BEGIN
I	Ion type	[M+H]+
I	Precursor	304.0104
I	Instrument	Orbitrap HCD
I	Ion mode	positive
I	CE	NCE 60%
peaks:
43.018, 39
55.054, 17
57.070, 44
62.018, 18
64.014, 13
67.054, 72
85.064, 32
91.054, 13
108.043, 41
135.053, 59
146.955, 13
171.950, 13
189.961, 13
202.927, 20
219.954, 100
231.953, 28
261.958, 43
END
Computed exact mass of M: 303.0041. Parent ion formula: C10H15BrN3OS+. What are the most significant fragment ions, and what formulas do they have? 231.953 C6H7BrN3S+; 219.954 C5H7BrN3S+; 202.927 C5H4BrN2S+; 85.064 C5H9O+; 67.054 C5H7+; 57.070 C4H9+; 55.054 C4H7+; 43.018 C2H3O+. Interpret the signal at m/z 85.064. C5H9O+. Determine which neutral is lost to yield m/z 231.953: C4H8O. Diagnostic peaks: 57.070 = butyl cation. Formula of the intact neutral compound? C10H14BrN3OS. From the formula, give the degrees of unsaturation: 5. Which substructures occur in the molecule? aniline nitrogen, thioether, pyrimidine, aryl bromide. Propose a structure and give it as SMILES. N(CC1CCCO1)c1nc(SC)ncc1Br.
